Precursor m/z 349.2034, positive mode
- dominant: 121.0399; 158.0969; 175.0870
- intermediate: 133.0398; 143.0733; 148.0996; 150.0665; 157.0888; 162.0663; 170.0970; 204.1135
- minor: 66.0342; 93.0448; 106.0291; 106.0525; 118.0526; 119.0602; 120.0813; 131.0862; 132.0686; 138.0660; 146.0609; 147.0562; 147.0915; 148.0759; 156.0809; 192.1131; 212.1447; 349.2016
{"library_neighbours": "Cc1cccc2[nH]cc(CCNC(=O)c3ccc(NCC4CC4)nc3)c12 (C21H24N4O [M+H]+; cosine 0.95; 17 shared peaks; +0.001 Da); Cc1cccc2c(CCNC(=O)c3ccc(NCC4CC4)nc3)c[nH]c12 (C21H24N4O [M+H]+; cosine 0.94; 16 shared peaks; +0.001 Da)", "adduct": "[M+H]+", "candidate_formulas": "C10H27ClF2N8O (-0.9 ppm), C17H32O5S (-2.6 ppm), C21H24N4O (+3.2 ppm), C11H22F2N10O (+4.3 ppm); 33 CHNOPSFCl formulas within 10 ppm", "formula": "C21H24N4O", "fragments": "204.1135 C11H14N3O+; 175.0870 C10H11N2O+; 158.0969 C11H12N+; 133.0398 C7H5N2O+; 121.0399 C6H5N2O+", "smiles": "C(Nc1ccc(C(=O)NCCc2c[nH]c3cc(C)ccc23)cn1)C1CC1", "instrument": "Bruker timsTOF Pro 2", "collision_energy": "40 eV", "ccs": "186.9"}
